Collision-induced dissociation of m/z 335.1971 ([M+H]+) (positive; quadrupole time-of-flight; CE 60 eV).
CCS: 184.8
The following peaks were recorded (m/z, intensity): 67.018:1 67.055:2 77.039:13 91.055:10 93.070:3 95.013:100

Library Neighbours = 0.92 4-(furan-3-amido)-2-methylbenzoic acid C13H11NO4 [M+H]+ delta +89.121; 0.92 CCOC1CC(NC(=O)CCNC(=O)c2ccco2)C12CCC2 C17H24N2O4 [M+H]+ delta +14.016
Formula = C18H26N2O4
Fragments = 95.013 C5H3O2+; 91.055 C7H7+; 77.039 C6H5+
Smiles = CCOC1CC(NC(=O)CCCNC(=O)c2ccco2)C12CCC2
